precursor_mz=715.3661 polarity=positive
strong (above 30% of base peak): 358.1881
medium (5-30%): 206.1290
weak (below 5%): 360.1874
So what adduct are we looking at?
[2M+H]+
Formula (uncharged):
C18H23N5O3
Which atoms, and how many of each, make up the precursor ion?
C36H47N10O6+
Which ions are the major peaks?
358.1881 C18H24N5O3+, 206.1290 C11H16N3O+
What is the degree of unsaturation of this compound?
10
Q: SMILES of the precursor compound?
COc1ccnc(C(=O)NC2CCCc3cn(CC(=O)N(C)C)nc32)c1
Instrument:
Bruker timsTOF Pro 2
Collision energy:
20 eV
Collision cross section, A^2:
251.8
